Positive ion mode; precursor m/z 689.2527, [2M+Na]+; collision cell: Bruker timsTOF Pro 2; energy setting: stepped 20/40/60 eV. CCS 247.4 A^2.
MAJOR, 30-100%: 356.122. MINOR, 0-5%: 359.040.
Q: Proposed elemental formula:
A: C17H20FN3OS
